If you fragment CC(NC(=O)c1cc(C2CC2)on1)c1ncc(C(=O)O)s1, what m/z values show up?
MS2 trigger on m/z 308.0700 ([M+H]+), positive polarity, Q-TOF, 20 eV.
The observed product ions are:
INTENSE, over 30%:
156.012
MODERATE, 5 to 30%:
153.067; 159.006; 308.070
FAINT, up to 5%:
136.040; 158.008
CCS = 172.2
